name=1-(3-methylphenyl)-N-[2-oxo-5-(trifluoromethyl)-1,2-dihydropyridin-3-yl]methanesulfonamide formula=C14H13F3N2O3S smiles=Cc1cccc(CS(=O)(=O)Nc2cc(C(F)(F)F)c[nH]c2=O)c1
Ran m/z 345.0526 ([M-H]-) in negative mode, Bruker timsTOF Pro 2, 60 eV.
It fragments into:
# Ion m/z	INTENSITY
63.9634	16
101.0086	15
108.0132	2
148.0254	100
149.0096	19
155.0063	3
157.0220	21
176.0203	38
